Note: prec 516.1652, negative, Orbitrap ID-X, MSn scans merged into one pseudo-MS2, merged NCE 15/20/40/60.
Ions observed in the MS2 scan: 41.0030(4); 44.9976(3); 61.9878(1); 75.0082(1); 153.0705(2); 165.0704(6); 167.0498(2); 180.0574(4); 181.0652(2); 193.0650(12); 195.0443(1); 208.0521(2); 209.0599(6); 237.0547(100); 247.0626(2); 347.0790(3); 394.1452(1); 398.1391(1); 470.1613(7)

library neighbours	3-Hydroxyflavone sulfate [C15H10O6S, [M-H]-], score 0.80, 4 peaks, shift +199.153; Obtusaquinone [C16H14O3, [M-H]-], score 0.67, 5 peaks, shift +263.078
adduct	[M+HCOO]-
formula	C28H25NO6
fragments	470.1613 C28H24NO6-; 237.0547 C15H9O3-; 209.0599 C14H9O2-; 193.0650 C14H9O-; 41.0030 C2HO-
class	Neoflavonoids
smiles	COC(=O)C(Cc1ccccc1)NC(=O)C(C)Oc1ccc2c(-c3ccccc3)cc(=O)oc2c1
name	EiM07-19709
